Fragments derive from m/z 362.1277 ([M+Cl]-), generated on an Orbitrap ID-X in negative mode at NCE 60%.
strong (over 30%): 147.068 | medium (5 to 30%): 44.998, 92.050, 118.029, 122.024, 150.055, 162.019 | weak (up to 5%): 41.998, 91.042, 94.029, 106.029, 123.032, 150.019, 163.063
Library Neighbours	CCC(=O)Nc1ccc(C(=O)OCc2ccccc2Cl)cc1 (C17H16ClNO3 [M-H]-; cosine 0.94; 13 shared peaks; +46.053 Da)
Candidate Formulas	C18H21N3O3 (0.0 ppm), C16H23F2N3S (+0.7 ppm), C12H27Cl2N5O (-3.0 ppm), C11H18FN9O2 (+4.7 ppm); 18 CHNOPSFCl formulas within 5 ppm
Formula	C18H21N3O3
Fragments	150.055 C8H8NO2-; 122.024 C6H4NO2-; 118.029 C7H4NO-
Smiles	Cc1ccc(OCC(=O)NCCCNC(=O)c2cccnc2)cc1
